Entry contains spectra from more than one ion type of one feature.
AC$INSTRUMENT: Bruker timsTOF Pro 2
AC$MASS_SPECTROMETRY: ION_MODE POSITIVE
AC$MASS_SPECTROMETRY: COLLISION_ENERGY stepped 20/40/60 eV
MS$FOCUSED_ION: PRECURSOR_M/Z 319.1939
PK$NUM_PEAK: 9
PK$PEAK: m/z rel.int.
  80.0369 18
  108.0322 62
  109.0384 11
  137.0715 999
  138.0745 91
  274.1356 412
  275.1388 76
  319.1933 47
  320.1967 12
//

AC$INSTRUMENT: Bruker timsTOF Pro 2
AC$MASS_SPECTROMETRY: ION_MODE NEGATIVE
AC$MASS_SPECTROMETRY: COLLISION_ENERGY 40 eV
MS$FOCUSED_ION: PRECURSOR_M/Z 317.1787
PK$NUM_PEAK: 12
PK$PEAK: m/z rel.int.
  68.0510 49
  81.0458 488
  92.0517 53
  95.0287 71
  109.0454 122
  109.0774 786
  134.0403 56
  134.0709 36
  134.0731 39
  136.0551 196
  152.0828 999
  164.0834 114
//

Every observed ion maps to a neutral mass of 318.1866 from 319.1939 as [M+H]+; 318.1860 from 317.1787 as [M-H]-.
1. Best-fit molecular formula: C17H23FN4O
2. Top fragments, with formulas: from the [M+H]+ precursor, 274.1356 C15H17FN3O+, 137.0715 C7H9N2O+, 108.0322 C5H4N2O+
3. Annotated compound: N-[2-(dimethylamino)-2-(3-fluorophenyl)ethyl]-3-propyl-1H-pyrazole-5-carboxamide
4. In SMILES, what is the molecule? CCCc1cc(C(=O)NCC(c2cccc(F)c2)N(C)C)n[nH]1
